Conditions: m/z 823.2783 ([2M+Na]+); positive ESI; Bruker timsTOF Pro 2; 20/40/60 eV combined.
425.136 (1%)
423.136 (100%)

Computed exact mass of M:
400.1457
Predicted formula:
C21H24N2O4S
